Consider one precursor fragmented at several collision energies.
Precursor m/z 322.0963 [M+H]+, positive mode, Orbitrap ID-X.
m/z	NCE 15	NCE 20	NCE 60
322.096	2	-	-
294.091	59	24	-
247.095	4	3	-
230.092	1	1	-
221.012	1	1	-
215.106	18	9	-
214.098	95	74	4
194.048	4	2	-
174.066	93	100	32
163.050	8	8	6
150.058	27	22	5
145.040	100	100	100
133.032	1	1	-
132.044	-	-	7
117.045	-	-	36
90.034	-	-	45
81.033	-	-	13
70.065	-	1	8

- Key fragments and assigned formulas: 150.058 C5H12NO2S+; 90.034 C6H4N+; 81.033 C5H5O+
- Provide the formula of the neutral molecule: C13H15N5O3S
- Top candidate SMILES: C1CN(C(=O)c2ccccc2-n2cnnn2)CC1S(C)(=O)=O
